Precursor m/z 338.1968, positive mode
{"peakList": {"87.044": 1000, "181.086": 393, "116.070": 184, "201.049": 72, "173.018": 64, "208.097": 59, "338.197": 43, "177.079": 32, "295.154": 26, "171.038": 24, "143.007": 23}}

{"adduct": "[M+H]+", "formula": "C18H27NO5", "precursor_ion": "C18H28NO5+", "fragments": "208.097 C11H14NO3+; 181.086 C10H13O3+; 177.079 C10H11NO2+; 116.070 C5H10NO2+; 87.044 C4H7O2+", "smiles": "COc1cc(C2NCCC3(OCCO3)C2(C)C)cc(OC)c1OC", "instrument": "Orbitrap ID-X", "collision_energy": "30% (normalized)"}
